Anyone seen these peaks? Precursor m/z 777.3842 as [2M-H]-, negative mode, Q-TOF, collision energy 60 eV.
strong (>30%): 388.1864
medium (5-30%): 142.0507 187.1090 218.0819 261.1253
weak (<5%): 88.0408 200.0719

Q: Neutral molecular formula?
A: C20H27N3O5
Q: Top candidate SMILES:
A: CN(CC(=O)O)CC1CN(C(=O)C2CC(=O)N(Cc3ccccc3)C2)CCO1
Q: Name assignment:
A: 2-({[4-(1-benzyl-5-oxopyrrolidine-3-carbonyl)morpholin-2-yl]methyl}(methyl)amino)acetic acid
